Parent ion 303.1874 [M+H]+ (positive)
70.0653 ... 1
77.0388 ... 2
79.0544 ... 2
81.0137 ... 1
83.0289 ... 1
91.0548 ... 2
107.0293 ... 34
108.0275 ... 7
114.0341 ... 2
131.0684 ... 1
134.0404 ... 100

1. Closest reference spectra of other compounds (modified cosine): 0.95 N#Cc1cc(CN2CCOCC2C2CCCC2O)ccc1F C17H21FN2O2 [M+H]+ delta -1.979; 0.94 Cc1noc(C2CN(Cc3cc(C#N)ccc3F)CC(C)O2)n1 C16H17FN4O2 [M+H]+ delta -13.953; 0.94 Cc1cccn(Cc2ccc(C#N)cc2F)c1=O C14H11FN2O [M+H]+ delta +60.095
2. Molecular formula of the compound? C18H23FN2O
3. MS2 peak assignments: 134.0404 C8H5FN+; 107.0293 C7H4F+
4. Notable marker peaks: 91.0548 = benzyl/tropylium, 77.0388 = phenyl
5. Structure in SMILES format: N#Cc1cc(CN2CCCC2C2CCCCC2O)ccc1F
6. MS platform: Bruker timsTOF Pro 2
7. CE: 60 eV
8. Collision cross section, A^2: 174.2
